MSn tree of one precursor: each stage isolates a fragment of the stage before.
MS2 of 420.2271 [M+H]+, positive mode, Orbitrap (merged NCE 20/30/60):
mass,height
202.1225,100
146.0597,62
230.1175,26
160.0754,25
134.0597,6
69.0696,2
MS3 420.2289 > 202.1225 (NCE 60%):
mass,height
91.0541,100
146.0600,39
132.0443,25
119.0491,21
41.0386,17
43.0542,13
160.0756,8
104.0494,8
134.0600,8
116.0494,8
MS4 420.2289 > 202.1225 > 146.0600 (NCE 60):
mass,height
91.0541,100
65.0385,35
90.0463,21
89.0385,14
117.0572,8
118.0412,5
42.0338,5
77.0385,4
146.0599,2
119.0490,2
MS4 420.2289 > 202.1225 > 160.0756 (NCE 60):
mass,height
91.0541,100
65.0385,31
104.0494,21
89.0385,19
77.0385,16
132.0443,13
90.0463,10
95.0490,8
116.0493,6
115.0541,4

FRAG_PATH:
C25H30N3O3+ -(C12H14N2O2)-> C13H16NO+ -(C4H8)-> C9H8NO+
C25H30N3O3+ -(C12H14N2O2)-> C13H16NO+ -(C3H6)-> C10H10NO+
1. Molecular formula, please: C25H29N3O3
2. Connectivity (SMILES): COc1ccc2[nH]cc(CCNC(=O)C(CC(C)C)N3Cc4ccccc4C3=O)c2c1
3. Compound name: EiM08-27871
